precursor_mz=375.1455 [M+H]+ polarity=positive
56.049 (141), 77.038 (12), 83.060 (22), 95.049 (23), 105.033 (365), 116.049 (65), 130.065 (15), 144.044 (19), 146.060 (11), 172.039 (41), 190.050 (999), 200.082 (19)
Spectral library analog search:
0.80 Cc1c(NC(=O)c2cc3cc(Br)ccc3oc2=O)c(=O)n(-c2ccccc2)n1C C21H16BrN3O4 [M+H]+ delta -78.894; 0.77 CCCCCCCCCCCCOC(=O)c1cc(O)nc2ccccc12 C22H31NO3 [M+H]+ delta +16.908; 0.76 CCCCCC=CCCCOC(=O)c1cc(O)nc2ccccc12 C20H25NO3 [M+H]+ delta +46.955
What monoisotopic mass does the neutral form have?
374.1379
Anyone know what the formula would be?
C21H18N4O3
Anyone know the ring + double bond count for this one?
15
Structure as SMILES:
Cc1c(NC(=O)c2cc(-c3ccccc3)on2)c(=O)n(-c2ccccc2)n1C
Instrument:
Orbitrap ID-X
CE:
NCE 60
